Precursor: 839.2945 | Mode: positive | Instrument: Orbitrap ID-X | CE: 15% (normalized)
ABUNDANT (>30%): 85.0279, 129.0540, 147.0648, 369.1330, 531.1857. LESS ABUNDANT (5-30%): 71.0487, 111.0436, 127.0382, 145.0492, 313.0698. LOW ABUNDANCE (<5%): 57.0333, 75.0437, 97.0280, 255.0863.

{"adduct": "[M+H]+", "neutral_mass": "838.2895", "precursor_ion": "C39H51O20+", "fragments": "531.1857 C27H31O11+, 129.0540 C6H9O3+, 85.0279 C4H5O2+", "formula": "C39H50O20", "rdbe": "15", "class": "Phenylpropanoids and polyketides > Flavonoids > Flavonoid glycosides", "np_class": "Shikimates and Phenylpropanoids; Flavonoids", "smiles": "OC1C(OC2C(Oc3c(-c4ccc(OC)cc4)oc4c(CC=C(C)C)c(OC5OC(CO)C(O)C(O)C5O)cc(O)c4c3=O)OC(C)C(O)C2O)OC(CO)C(O)C1O", "name": "Epimedin A"}
